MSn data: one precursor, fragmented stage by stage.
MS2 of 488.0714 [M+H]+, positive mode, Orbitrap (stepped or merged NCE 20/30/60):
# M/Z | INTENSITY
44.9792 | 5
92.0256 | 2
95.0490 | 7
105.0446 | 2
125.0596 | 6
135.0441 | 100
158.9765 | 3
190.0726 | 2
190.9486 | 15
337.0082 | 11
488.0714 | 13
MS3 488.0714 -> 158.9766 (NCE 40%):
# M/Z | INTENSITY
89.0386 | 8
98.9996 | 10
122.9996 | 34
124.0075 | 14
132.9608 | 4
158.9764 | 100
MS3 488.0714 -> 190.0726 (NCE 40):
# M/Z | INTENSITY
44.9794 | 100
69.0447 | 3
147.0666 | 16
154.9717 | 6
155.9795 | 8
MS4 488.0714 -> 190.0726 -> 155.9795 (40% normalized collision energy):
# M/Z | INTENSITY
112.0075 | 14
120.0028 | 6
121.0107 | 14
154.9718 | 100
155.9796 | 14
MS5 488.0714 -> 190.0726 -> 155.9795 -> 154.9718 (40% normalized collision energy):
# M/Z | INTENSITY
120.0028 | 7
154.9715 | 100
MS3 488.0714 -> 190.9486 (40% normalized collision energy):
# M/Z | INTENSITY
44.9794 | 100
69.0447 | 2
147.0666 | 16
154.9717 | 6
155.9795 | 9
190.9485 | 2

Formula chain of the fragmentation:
C22H20Cl2N5O2S+ -(C15H15N5O2S)-> C7H5Cl2+
C22H20Cl2N5O2S+ -(C14H12Cl2OS)-> C8H8N5O+
C22H20Cl2N5O2S+ -(C15H15N5O2)-> C7H5Cl2S+
{"formula": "C22H19Cl2N5O2S", "smiles": "N(CCc1nnc2ccc(SCc3ccc(Cl)cc3Cl)nn12)C(=O)c1ccc(OC)cc1"}
